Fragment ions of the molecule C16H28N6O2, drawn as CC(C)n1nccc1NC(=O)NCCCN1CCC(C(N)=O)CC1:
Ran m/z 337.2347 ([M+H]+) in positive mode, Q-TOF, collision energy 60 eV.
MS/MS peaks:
[82.0400 0.084 / 84.0557 0.173 / 94.0652 0.047 / 96.0556 0.108 / 96.0809 0.064 / 98.0603 0.057 / 98.0970 0.092 / 106.0653 0.032 / 110.0353 1.000 / 112.0760 0.140 / 124.0761 0.044 / 126.0921 0.037 / 139.0617 0.097 / 141.1028 0.192 / 152.0826 0.040 / 167.0929 0.053 / 167.1178 0.100 / 169.1345 0.035 / 195.1131 0.158 / 212.1404 0.086]
CCS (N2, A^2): 186.1
